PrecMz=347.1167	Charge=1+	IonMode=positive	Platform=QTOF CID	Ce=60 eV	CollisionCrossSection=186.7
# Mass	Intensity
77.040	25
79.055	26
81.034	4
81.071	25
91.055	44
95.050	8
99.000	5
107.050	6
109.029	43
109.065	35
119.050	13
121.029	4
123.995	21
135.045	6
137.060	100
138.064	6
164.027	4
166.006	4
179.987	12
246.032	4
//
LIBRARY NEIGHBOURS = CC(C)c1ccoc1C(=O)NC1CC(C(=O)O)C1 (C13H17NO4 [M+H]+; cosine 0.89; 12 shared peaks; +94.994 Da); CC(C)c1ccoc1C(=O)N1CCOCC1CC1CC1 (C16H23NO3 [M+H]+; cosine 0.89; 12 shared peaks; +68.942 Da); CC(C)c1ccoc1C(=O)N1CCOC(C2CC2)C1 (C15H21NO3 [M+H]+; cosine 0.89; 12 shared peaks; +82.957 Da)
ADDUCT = [M+H]+
CANDIDATE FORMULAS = C18H19ClN2O3 (+2.9 ppm), C10H24Cl2N6OS (-4.4 ppm), C14H17F3N4OS (+5.5 ppm), C14H23N2O4PS (-6.3 ppm); 91 CHNOPSFCl formulas within 10 ppm
FORMULA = C18H19ClN2O3
FRAGMENTS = 137.060 C8H9O2+; 109.065 C7H9O+; 91.055 C7H7+; 79.055 C6H7+; 77.040 C6H5+
GROUPS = amide, benzene ring, furan, aryl chloride
SMILES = CC(C)c1ccoc1C(=O)Nc1ccc(Cl)c(C(=O)NC2CC2)c1
NAME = N-[4-chloro-3-(cyclopropylcarbamoyl)phenyl]-3-(propan-2-yl)furan-2-carboxamide
